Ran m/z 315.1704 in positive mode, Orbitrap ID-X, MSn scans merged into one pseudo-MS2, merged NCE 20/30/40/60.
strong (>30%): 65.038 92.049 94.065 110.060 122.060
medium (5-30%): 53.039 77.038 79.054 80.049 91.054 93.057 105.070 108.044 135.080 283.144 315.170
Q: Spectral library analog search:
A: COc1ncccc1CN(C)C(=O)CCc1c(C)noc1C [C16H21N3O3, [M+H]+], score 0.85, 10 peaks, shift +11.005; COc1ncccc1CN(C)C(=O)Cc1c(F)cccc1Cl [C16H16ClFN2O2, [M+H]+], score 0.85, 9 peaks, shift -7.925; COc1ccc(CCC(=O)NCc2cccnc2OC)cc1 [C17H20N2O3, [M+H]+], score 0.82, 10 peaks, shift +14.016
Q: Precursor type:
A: [M+H]+
Q: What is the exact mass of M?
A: 314.1630
Q: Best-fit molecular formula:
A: C18H22N2O3
Q: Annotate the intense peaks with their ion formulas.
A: 122.060 C7H8NO+; 110.060 C6H8NO+; 65.038 C5H5+
Q: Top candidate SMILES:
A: O=C(CCc1cccc(OC)c1)N(C)Cc1cccnc1OC
Q: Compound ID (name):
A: 3-(3-METHOXYPHENYL)-N-[(2-METHOXYPYRIDIN-3-YL)METHYL]-N-METHYLPROPANAMIDE
